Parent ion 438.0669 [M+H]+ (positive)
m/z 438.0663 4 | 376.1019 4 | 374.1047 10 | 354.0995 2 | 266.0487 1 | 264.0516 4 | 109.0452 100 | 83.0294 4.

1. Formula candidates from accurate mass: C17H16ClF4N3O2S (+1.9 ppm), C24H17Cl2NO3 (+2.5 ppm), C22H19Cl2F2NS (+3.0 ppm), C27H13ClFNO2 (-5.2 ppm), C15H17ClFN3O9 (-9.4 ppm); 305 CHNOPSFCl formulas within 10 ppm
2. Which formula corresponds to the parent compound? C17H16ClF4N3O2S
3. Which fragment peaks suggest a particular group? 109.0452 = fluorobenzyl
4. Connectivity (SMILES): O=S(=O)(Cc1ccc(F)cc1)N1CCN(c2ncc(C(F)(F)F)cc2Cl)CC1
5. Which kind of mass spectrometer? Bruker timsTOF Pro 2
6. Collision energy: stepped 20/40/60 eV
7. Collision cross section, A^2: 188.4
